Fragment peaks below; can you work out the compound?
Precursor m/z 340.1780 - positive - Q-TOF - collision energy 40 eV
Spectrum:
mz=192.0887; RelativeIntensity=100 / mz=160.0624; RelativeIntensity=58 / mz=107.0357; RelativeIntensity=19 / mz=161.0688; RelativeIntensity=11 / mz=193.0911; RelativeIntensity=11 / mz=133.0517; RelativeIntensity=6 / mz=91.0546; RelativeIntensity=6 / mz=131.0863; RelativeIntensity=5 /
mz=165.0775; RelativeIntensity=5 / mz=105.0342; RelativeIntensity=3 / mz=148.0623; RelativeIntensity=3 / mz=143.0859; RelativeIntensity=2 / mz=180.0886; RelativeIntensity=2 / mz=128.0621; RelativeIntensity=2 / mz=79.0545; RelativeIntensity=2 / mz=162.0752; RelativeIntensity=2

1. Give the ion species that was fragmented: [M+H]+
2. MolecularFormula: C18H21N5O2
3. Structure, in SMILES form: COCc1cc(NCC2CCOC2c2ccccc2)n2ncnc2n1
